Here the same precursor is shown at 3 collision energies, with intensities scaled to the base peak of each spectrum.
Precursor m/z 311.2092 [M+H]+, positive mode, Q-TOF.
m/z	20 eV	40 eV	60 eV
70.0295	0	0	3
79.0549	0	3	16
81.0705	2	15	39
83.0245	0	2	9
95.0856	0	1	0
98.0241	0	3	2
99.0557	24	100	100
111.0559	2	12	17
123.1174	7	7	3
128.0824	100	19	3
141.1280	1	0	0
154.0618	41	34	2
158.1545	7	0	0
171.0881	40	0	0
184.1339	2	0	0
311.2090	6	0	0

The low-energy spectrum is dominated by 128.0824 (C5H10N3O+), the high-energy spectrum by 99.0557 (C4H7N2O+).
Key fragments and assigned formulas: 171.0881 C6H11N4O2+, 154.0618 C6H8N3O2+, 128.0824 C5H10N3O+, 111.0559 C5H7N2O+, 99.0557 C4H7N2O+, 81.0705 C6H9+, 79.0549 C6H7+. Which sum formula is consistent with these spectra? C15H26N4O3. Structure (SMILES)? Cc1noc(CCNC(=O)NC(C)(CO)C2CCCCC2)n1. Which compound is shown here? 1-(2-cyclohexyl-1-hydroxypropan-2-yl)-3-[2-(3-methyl-1,2,4-oxadiazol-5-yl)ethyl]urea.
